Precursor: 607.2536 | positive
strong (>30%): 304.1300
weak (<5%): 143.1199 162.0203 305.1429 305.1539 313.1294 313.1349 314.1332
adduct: [2M+H]+
neutral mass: 303.1219
formula: C15H17N3O4
smiles: CNC(=O)C1CCCN(C(=O)c2ccc3oc(=O)[nH]c3c2)C1
name: N-methyl-1-(2-oxo-2,3-dihydro-1,3-benzoxazole-5-carbonyl)piperidine-3-carboxamide
instrument: Bruker timsTOF Pro 2
collision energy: 20 eV
ccs: 289.9
